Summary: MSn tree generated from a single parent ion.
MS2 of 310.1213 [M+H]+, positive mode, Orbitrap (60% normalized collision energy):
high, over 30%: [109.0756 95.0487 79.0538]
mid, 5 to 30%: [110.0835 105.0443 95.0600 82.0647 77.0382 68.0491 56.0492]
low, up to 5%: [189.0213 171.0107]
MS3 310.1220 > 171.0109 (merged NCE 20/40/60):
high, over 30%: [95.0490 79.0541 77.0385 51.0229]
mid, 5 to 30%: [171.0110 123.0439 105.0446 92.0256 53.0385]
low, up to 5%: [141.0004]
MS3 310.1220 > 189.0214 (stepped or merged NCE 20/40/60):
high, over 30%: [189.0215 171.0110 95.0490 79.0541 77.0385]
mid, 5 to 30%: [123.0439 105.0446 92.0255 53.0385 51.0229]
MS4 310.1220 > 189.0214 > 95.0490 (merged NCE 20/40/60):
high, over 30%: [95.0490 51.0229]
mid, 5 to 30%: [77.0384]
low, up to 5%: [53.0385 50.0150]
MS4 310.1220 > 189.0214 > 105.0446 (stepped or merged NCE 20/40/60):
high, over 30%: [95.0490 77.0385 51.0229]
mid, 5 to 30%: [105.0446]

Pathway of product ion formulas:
C14H20N3O3S+ -(C7H13N3)-> C7H7O3S+
Question: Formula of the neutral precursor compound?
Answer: C14H19N3O3S
Question: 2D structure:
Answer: COc1ccccc1S(=O)(=O)N(C)Cc1cnn(C)c1C
